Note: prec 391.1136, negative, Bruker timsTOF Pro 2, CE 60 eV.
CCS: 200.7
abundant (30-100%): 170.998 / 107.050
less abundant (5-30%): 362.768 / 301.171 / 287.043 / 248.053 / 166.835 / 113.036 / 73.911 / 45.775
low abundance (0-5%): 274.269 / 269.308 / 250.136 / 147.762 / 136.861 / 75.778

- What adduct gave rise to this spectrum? [M-H]-
- What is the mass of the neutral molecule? 392.1206
- Which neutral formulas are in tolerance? C19H21FN2O4S (+0.7 ppm), C16H22F2N2O5S (-2.2 ppm), C16H21N6O2PS (+6.2 ppm), C10H25ClN6O6S (-9.2 ppm); 162 CHNOPSFCl formulas within 10 ppm
- Molecular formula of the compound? C19H21FN2O4S
- Assign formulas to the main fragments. 107.050 C7H7O-
- Tentative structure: COc1ccc(S(=O)(=O)N2CCC(C(=O)Nc3ccc(F)cc3)CC2)cc1
